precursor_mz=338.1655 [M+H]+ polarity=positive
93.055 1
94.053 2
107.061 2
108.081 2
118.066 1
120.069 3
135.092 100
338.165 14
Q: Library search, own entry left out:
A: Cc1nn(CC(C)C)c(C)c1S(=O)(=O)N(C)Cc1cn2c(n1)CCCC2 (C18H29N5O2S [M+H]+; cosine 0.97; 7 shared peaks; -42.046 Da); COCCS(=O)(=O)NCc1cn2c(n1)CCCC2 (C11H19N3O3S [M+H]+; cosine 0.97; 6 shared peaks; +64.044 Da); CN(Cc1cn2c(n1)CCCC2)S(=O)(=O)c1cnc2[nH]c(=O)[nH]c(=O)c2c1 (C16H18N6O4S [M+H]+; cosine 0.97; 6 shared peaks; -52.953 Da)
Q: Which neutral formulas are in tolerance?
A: C20H20FN3O (-2.4 ppm), C15H23N5O2S (+2.9 ppm), C10H24ClN9S (+5.4 ppm), C12H27N5O2S2 (-7.1 ppm); 37 CHNOPSFCl formulas within 10 ppm
Q: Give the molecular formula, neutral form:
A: C15H23N5O2S
Q: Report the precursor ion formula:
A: C15H24N5O2S+
Q: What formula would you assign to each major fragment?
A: 135.092 C8H11N2+
Q: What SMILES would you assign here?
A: O=S(=O)(c1cn(C(C)C)cn1)N(C)Cc1cn2c(n1)CCCC2
Q: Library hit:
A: N-({5H,6H,7H,8H-imidazo[1,2-a]pyridin-2-yl}methyl)-N-methyl-1-(propan-2-yl)-1H-imidazole-4-sulfonamide
Q: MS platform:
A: Bruker timsTOF Pro 2
Q: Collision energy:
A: 20/40/60 eV combined
Q: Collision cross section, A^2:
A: 181.2
